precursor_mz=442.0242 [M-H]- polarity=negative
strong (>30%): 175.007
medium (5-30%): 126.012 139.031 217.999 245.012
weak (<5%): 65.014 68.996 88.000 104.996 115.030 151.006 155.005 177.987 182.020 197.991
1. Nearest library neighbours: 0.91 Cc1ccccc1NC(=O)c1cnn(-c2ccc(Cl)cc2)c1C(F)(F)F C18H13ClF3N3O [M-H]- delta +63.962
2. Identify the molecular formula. C18H13ClF3N3O3S
3. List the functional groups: amide; sulfone; benzene ring; pyrazole; trifluoromethyl; aryl chloride
4. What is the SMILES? CS(=O)(=O)c1ccc(NC(=O)c2cnn(-c3ccc(Cl)cc3)c2C(F)(F)F)cc1
5. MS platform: Bruker timsTOF Pro 2
6. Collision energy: 60 eV
7. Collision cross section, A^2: 202.9
